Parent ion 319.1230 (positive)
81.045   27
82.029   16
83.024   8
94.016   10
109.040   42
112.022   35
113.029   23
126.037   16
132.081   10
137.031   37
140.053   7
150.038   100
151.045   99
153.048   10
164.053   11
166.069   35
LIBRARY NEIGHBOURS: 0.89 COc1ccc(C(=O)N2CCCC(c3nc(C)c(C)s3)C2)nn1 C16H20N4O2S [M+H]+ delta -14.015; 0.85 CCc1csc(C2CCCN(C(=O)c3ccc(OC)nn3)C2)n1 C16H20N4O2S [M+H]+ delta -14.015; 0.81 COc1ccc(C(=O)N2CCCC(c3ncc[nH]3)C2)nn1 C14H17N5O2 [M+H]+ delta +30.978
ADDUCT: [M+H]+
FORMULA: C15H18N4O2S
FRAGMENTS: 166.069 C9H12NS+, 151.045 C8H9NS+, 150.038 C8H8NS+, 137.031 C7H7NS+, 113.029 C5H7NS+, 112.022 C5H6NS+, 109.040 C5H5N2O+, 81.045 C4H5N2+
SMILES: COc1ccc(C(=O)N2CCCC(c3nc(C)cs3)C2)nn1
INSTRUMENT: Bruker timsTOF Pro 2
COLLISION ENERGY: 60 eV
CCS: 167.9
